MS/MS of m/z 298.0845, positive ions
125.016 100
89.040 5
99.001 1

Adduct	[M+H]+
Candidate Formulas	C9H13F2N3O6 (-0.1 ppm), C14H16ClNO4 (+1.5 ppm), C12H18ClF2NOS (+2.2 ppm), C8H16F4NO4P (+6.4 ppm), C7H12F5N3O4 (+8.2 ppm); 46 CHNOPSFCl formulas within 10 ppm
Formula	C14H16ClNO4
Precursor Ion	C14H17ClNO4+
Fragments	125.016 C7H6Cl+; 89.040 C7H5+
Smiles	O=C(COCc1ccccc1Cl)NC1(C(=O)O)CCC1
Instrument	Bruker timsTOF Pro 2
Collision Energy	40 eV
Ccs	161.8
